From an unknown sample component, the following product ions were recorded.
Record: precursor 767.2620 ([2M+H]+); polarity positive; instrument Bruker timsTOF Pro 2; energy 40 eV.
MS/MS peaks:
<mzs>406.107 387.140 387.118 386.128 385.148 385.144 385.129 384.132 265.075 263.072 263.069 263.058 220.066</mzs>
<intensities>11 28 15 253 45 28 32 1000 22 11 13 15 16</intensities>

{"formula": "C18H18ClN7O", "smiles": "O=C(NC1CCCn2ncnc21)c1nc(C2CC2)n(-c2ccccc2Cl)n1"}
